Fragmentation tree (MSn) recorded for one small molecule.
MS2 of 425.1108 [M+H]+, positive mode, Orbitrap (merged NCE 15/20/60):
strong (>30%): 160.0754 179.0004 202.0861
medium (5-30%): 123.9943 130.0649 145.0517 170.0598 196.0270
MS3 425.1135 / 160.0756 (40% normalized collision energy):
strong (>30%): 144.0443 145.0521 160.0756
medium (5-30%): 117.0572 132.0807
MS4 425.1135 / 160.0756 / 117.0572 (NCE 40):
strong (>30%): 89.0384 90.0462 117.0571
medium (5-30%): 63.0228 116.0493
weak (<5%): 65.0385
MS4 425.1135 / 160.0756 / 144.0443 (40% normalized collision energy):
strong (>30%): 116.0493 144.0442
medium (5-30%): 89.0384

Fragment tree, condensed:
C20H18ClN6O3+, minus C10H8ClN5O2 gives C10H10NO+, minus C2H3O gives C8H7N+
C20H18ClN6O3+, minus C10H8ClN5O2 gives C10H10NO+, minus CH4 gives C9H6NO+
- Which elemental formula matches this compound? C20H17ClN6O3
- What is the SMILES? COC(=O)C(Cc1c[nH]c2ccccc12)NC(=O)c1ccc(Cl)cc1-n1cnnn1
